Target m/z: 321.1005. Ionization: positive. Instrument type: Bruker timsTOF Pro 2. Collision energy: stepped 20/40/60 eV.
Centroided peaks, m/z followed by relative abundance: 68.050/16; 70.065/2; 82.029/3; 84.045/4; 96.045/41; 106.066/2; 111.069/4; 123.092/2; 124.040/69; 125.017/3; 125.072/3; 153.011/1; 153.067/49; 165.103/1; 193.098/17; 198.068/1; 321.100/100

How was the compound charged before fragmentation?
[M+H]+
Formula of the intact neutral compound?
C16H17ClN2O3
Assigned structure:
Cc1nc(C)c(C(=O)N2CCC(Oc3cccc(Cl)c3)C2)o1
